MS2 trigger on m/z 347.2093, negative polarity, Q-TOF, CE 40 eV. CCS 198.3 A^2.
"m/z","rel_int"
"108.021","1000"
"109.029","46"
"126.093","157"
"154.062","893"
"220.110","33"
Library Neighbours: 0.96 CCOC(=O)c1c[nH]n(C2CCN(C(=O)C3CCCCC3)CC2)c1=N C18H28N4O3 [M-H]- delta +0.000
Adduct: [M-H]-
Candidate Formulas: C18H28N4O3 (+1.3 ppm), C16H30F2N4S (+1.9 ppm), C14H24N10O (+9.0 ppm), C13H26F2N8O (-9.2 ppm); 21 CHNOPSFCl formulas within 10 ppm
Formula: C18H28N4O3
Fragments: 220.110 C11H14N3O2-; 154.062 C6H8N3O2-; 126.093 C7H12NO-; 108.021 C4H2N3O-
Groups: ester; amide; piperidine; pyrazole
Smiles: CCOC(=O)c1c[nH]n(C2CCN(C(=O)CC3CCCC3)CC2)c1=N
